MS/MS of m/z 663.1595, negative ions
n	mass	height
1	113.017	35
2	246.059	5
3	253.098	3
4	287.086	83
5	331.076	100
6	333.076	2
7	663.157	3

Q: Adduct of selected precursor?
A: [2M-H]-
Q: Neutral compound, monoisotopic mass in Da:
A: 332.0831
Q: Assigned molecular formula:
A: C16H16N2O4S
Q: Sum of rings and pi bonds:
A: 10
Q: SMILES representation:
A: c1(C(=O)O)csc(CNC(=O)CC2CCOc3ccccc32)n1
Q: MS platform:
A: Bruker timsTOF Pro 2
Q: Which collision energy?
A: stepped 20/40/60 eV
Q: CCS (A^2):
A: 249.3
